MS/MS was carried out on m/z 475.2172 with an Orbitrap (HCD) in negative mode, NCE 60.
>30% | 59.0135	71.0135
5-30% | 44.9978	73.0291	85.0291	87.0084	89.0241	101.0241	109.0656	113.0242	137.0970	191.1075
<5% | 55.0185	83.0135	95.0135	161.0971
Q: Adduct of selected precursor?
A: [M+HCOO]-
Q: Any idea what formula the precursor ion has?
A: C22H35O11-
Q: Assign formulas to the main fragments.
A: 191.1075 C12H15O2-, 109.0656 C7H9O-, 101.0241 C4H5O3-, 89.0241 C3H5O3-, 87.0084 C3H3O3-, 73.0291 C3H5O2-, 71.0135 C3H3O2-, 59.0135 C2H3O2-
Q: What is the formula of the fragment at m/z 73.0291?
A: C3H5O2-
Q: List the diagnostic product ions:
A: 113.0242 = hexuronic-acid or hexose ring fragment; 59.0135 = acetate or sugar cross-ring ion
Q: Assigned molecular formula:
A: C21H34O9
Q: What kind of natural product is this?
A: Terpenoids / Sesquiterpenoids
Q: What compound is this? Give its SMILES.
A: CC1=C2CC(O)(C(C)(C)O)C(OC3OC(CO)C(O)C(O)C3O)CC(C)C2CC1=O
Q: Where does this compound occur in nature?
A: Gardenia jasminoides
